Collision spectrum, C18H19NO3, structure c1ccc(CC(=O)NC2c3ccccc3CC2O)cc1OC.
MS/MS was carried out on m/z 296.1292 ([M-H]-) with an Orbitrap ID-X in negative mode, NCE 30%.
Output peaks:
Peak m/z | 41.9981 | 44.0137 | 106.0417 | 118.0657 | 121.0653 | 146.0605 | 147.0445 | 148.0762 | 149.0601 | 156.0447 | 174.0554 | 278.1179 | 296.1283
relative abundance | 17 | 5 | 2 | 8 | 34 | 30 | 24 | 100 | 22 | 6 | 24 | 9 | 8
